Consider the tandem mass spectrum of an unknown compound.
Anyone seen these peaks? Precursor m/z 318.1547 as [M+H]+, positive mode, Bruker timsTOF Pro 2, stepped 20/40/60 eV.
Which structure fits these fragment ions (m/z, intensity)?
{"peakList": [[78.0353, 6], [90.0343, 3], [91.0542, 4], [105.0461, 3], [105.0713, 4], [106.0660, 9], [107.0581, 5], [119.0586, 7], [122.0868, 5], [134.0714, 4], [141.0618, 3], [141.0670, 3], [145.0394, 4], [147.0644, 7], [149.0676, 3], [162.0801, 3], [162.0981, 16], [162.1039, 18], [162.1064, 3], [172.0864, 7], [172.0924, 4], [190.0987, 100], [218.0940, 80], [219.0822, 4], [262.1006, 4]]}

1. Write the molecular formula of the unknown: C15H19N5O3
2. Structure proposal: C=CCNC(=O)NC(=O)Cn1nc(CC)c(CC)c(C#N)c1=O
